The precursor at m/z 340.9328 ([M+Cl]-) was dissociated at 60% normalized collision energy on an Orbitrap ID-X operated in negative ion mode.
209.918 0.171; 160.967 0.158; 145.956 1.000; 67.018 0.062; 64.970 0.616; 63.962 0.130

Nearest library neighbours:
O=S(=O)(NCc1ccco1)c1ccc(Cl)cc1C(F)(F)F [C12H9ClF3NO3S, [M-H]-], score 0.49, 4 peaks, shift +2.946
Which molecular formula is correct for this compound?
C10H8Cl2N2O3S
What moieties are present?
sulfonamide; pyridine; furan; aryl chloride
Proposed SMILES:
O=S(=O)(NCc1ccco1)c1cnc(Cl)c(Cl)c1
